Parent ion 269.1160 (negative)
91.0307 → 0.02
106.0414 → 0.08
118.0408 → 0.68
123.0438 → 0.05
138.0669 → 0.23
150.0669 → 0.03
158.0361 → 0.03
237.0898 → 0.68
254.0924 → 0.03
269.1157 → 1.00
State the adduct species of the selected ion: [M-H]-. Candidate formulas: C10H23FN2OS2 (-1.1 ppm), C13H14N6O (+1.4 ppm), C9H19FN2O6 (+2.1 ppm), C9H22N2O5S (-6.2 ppm); 25 CHNOPSFCl formulas within 10 ppm. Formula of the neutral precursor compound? C13H14N6O. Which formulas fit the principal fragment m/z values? 237.0898 C12H9N6-; 150.0669 C7H8N3O-; 138.0669 C6H8N3O-; 118.0408 C6H4N3-; 106.0414 C5H4N3-. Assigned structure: [nH]1ncnc1C1CC(OC)CN1c1cc(C#N)ccn1. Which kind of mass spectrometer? Bruker timsTOF Pro 2. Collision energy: 20 eV. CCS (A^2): 164.3.
